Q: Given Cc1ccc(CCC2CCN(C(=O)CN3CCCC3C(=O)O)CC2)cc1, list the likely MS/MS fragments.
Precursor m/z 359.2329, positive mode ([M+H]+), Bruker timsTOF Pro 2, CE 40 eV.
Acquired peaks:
TALL [30-100%]: 100.076,128.071
MEDIUM [5-30%]: 70.065,82.065,84.081,204.175,313.228
